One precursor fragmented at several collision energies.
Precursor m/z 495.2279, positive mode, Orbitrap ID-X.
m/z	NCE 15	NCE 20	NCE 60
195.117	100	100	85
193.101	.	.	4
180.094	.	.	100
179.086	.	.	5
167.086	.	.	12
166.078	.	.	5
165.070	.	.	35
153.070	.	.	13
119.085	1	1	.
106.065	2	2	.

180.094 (C14H12+) becomes the base peak at high energy, while 195.117 (C15H15+) holds that role at low energy.
{"adduct": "[M+H]+", "fragments": "195.117 C15H15+, 180.094 C14H12+", "formula": "C31H30N2O4", "smiles": "Cc1ccc(C(NC(=O)Cc2ccc3oc(C(O)c4c(C)noc4C)cc3c2)c2ccccc2)c(C)c1"}
